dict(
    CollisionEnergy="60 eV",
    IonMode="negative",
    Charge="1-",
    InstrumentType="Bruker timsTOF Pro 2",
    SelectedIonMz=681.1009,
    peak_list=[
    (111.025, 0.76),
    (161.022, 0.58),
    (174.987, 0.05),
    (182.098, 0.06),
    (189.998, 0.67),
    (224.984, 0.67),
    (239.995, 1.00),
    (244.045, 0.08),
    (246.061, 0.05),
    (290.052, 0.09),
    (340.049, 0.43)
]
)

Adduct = [2M-H]-
Neutral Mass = 341.0545
Formula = C12H14F3NO5S
Fragments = 246.061 C10H13FNO3S-, 244.045 C10H11FNO3S-, 189.998 C6H5FNO3S-, 161.022 C7H4F3O-, 111.025 C6H4FO-
Rdbe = 5
Name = (2R)-2-[2-(difluoromethoxy)-5-fluorobenzenesulfonamido]-3-methylbutanoic acid
Smiles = O(c1ccc(F)cc1S(=O)(=O)NC(C(=O)O)C(C)C)C(F)F
